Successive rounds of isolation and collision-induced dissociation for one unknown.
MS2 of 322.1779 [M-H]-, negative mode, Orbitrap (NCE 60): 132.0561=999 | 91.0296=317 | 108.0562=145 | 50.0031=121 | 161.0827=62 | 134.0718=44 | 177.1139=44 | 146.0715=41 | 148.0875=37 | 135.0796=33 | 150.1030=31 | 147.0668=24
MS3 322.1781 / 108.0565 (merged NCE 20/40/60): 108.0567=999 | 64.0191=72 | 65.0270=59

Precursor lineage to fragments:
C17H20N7-, minus C12H14N4 gives C5H6N3-
Question: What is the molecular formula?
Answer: C17H21N7
Question: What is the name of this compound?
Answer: 2-methyl-6-[6-methyl-8-(5-methyl-4H-1,2,4-triazol-3-yl)-2,6-diazaspiro[3.4]octan-2-yl]pyridine-3-carbonitrile
Question: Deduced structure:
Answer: Cc1nc(C2CN(C)CC23CN(c2ccc(C#N)c(C)n2)C3)n[nH]1
